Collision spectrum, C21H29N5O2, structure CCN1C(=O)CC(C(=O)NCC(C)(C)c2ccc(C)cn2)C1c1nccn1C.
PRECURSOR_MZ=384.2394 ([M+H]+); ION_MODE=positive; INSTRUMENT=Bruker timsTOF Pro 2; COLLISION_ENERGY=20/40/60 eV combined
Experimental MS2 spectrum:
5-30%: [121.0766 [C7H9N2+]; 138.0554 [C7H8NO2+]; 138.1030 [C7H12N3+]; 149.0713 [C8H9N2O+]; 220.1084 [C11H14N3O2+]]
>30%: [148.1124 [C10H14N+]; 191.1183 [C11H15N2O+]; 384.2397 [C21H30N5O2+]]
